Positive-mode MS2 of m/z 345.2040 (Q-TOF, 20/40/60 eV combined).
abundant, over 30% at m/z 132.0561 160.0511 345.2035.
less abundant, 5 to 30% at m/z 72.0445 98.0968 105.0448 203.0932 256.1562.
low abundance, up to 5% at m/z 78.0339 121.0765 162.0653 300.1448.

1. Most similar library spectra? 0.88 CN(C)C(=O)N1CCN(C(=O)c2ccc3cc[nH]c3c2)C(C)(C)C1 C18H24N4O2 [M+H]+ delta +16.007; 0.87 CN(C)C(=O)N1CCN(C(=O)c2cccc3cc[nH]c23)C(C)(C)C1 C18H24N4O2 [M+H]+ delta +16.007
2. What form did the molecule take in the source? [M+H]+
3. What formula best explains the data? C17H24N6O2
4. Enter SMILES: Cc1[nH]nc2ncc(C(=O)N3CCN(C(=O)N(C)C)CC3(C)C)cc12
